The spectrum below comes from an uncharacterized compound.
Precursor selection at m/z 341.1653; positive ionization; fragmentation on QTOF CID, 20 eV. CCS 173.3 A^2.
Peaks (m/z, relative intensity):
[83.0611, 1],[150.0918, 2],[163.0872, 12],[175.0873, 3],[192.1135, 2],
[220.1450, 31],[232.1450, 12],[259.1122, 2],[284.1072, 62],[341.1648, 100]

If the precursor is [M+H]+, then M = 341.1653 - 1.0073 = 340.1580 Da.
Taking C15H24N4O3S from the 44 candidates at 10 ppm (+3.3 ppm error, RDBE 6).
Identify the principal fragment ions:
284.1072 C12H18N3O3S+, loss of C3H7N
232.1450 C13H18N3O+, loss of C2H7NO2S
220.1450 C12H18N3O+, loss of C3H7NO2S
175.0873 C10H11N2O+, loss of C5H14N2O2S
163.0872 C9H11N2O+, loss of C6H14N2O2S
These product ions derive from CCS(=O)(=O)NCC1CCC(=O)N(C2CC2)C1c1nccn1C, molecular formula C15H24N4O3S.
The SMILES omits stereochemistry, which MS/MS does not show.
